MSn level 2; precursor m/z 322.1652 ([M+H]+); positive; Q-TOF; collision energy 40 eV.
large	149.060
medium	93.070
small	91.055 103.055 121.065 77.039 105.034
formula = C17H23NO5
smiles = O=C(O)C(CNCc1cccc2c1OCCO2)C1CCOCC1
name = 3-{[(2,3-dihydro-1,4-benzodioxin-5-yl)methyl]amino}-2-(oxan-4-yl)propanoic acid
